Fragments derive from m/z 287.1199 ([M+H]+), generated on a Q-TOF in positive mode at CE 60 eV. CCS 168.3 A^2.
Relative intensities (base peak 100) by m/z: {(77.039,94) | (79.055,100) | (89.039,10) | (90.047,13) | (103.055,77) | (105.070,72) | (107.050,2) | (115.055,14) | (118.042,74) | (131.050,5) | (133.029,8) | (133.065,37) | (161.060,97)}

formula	C16H15FN2O2
smiles	CC1COc2ccc(C(=O)NCc3ncccc3F)cc21
name	N-[(3-fluoropyridin-2-yl)methyl]-3-methyl-2,3-dihydro-1-benzofuran-5-carboxamide
